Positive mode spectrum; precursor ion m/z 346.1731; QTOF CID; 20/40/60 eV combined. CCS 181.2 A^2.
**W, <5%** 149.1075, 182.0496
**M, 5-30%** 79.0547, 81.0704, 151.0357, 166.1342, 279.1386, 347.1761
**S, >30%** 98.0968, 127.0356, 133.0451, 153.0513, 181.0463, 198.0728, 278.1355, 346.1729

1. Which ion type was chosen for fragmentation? [M+H]+
2. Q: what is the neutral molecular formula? C19H21F2N3O
3. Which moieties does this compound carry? amide, benzene ring, pyrazole, aryl fluoride
4. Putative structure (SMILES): O=C(NC1CCCCC1n1cccn1)C1CC1c1c(F)cccc1F
